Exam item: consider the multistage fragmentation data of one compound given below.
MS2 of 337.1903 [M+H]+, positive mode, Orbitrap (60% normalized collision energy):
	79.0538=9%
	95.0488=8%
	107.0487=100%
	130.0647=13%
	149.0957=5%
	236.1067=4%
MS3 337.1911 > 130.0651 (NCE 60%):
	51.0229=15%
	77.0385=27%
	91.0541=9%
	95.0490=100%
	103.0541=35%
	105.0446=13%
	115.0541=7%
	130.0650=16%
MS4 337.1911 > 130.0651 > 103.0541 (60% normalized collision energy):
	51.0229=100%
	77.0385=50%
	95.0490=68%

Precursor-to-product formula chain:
C21H25N2O2+ -(C12H17NO2)-> C9H8N+ -(CHN)-> C8H7+
Molecular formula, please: C21H24N2O2. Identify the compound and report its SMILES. CC(C)Oc1cccc(CN(C)C(=O)Cc2c[nH]c3ccccc23)c1.
